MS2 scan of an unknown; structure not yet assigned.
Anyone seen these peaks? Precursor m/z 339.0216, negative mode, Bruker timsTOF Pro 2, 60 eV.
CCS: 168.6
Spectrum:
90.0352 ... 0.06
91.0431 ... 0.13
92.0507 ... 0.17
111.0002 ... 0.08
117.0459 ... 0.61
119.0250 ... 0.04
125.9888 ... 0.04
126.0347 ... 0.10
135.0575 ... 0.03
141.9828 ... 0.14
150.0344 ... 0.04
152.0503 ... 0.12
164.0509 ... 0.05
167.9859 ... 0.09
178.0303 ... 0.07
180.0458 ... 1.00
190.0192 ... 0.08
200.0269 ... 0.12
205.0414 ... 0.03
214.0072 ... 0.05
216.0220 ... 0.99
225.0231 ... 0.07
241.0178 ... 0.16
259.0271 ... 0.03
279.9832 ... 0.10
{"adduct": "[M-H]-", "formula": "C14H13ClN2O4S", "smiles": "COc1ccc(Cl)cc1S(=O)(=O)Nc1ccccc1C(N)=O"}
